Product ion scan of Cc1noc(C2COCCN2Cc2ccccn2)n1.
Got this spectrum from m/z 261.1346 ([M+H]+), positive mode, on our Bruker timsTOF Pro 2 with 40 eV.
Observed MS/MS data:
productMz: [85.0527, 92.0503, 93.0581, 98.0606, 104.0502, 106.0657, 118.0662, 121.0766, 132.0453, 134.0608, 149.0717, 177.1025]
intensity: [999, 162, 564, 72, 69, 255, 128, 195, 265, 117, 284, 566]
assignment: [null, "C6H6N+", "C6H7N+", "C5H8NO+", "C7H6N+", "C7H8N+", "C8H8N+", "C7H9N2+", "C8H6NO+", "C8H8NO+", "C8H9N2O+", "C10H13N2O+"]
Collision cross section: 155.3
